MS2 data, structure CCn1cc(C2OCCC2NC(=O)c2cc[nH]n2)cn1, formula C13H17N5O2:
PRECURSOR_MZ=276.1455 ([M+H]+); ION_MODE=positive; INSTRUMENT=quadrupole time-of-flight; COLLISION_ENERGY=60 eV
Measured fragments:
95.0246 | 100
81.0455 | 14
109.0768 | 10
80.0502 | 8
119.0611 | 6
92.0502 | 6
107.0610 | 5
134.0714 | 4
Ion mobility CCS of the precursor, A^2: 167.4
